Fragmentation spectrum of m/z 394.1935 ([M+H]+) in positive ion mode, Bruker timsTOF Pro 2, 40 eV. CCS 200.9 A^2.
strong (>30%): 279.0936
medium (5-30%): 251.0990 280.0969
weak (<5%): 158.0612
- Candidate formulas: C23H24FN3O2 (+2.5 ppm), C17H32ClF4NS (-4.5 ppm), C26H23N3O (+5.4 ppm), C19H33Cl2NO3 (+6.3 ppm), C16H21F2N9O (+6.4 ppm); 81 CHNOPSFCl formulas within 10 ppm
- what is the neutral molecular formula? C23H24FN3O2
- Does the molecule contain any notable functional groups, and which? amide, alcohol, benzene ring, piperidine, pyrazole, aryl fluoride
- Which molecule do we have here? 1-[1-(4-fluorophenyl)-3-(3-methylphenyl)-1H-pyrazole-4-carbonyl]-4-methylpiperidin-4-ol
- Best-matching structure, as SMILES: Cc1cccc(-c2nn(-c3ccc(F)cc3)cc2C(=O)N2CCC(C)(O)CC2)c1
